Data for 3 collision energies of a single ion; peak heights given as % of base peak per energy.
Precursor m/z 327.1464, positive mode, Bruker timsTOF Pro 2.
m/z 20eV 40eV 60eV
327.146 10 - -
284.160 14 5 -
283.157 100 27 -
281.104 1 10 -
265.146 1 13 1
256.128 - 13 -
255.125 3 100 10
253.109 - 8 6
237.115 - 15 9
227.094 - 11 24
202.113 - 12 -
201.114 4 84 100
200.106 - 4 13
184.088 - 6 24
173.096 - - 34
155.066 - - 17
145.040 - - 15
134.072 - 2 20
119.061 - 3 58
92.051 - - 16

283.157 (C16H19N4O+) dominates at low energy and 201.114 (C11H13N4+) at high energy.
Ion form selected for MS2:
[M+H]+
Assigned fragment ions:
283.157 C16H19N4O+, 265.146 C16H17N4+, 255.125 C14H15N4O+, 237.115 C14H13N4+, 227.094 C12H11N4O+, 201.114 C11H13N4+, 184.088 C11H10N3+, 92.051 C6H6N+
Based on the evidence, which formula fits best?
C17H18N4O3
Top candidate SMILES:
O=C(O)C1(C(=O)Nc2cccc(-c3nc(C4CC4)n[nH]3)c2)CCC1
